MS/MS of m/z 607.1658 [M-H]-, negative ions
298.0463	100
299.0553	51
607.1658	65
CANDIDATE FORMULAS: C23H33ClN4O13 (-0.3 ppm), C20H36Cl2F5N4O5P (+1.7 ppm), C28H32O15 (-1.7 ppm); 470 CHNOPSFCl formulas within 5 ppm
FORMULA: C28H32O15
FRAGMENTS: 299.0553 C16H11O6-; 298.0463 C16H10O6-
RDBE: 13
CLASS: Flavonoid glycosides
NP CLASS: Shikimates and Phenylpropanoids > Flavonoids
SMILES: COc1ccc(-c2oc3cc(OC4OC(C)C(O)C(O)C4O)cc(O)c3c(=O)c2OC2OC(CO)C(O)C(O)C2O)cc1
REPORTED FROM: Asplenium bulbiferum
INSTRUMENT: Orbitrap ID-X
COLLISION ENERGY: 20% (normalized)
